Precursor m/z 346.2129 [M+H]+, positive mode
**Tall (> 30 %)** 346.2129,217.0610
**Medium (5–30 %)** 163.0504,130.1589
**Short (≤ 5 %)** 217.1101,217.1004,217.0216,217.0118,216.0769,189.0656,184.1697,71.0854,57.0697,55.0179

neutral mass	345.2052
candidate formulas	C19H27N3O3 (+1.1 ppm), C14H30F3N3OS (-1.6 ppm), C16H28FN3O4 (-2.2 ppm); 16 CHNOPSFCl formulas within 5 ppm
formula	C19H27N3O3
fragments	217.0610 C11H9N2O3+, 163.0504 C8H7N2O2+, 130.1589 C8H20N+
groups	amide, benzene ring, pyrimidine
smiles	CCCCC(CC)CNC(=O)CCn1c(=O)[nH]c2ccccc2c1=O
instrument	Orbitrap ID-X
collision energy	20% (normalized)
